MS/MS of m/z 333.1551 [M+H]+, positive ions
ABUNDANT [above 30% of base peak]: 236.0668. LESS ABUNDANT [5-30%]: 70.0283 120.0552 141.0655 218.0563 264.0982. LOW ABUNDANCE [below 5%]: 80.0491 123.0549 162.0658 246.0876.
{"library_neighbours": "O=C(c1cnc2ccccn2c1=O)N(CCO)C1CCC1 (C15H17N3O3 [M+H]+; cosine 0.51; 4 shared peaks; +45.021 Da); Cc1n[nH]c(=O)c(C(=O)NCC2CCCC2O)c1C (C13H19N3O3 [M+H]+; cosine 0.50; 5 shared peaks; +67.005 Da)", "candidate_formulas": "C16H20N4O4 (-1.9 ppm), C15H28Cl2F2O (-2.1 ppm), C15H24O8 (+2.1 ppm); 24 CHNOPSFCl formulas within 5 ppm", "formula": "C16H20N4O4", "fragments": "218.0563 C10H8N3O3+, 70.0283 C3H4NO+", "groups": "ester; amide; morpholine; pyrazole; pyrimidine", "smiles": "C1COCCN1C(=O)c1cc2nc(C)c(C(=O)OCC)c(C)n2n1", "instrument": "Orbitrap ID-X", "collision_energy": "NCE 60%"}
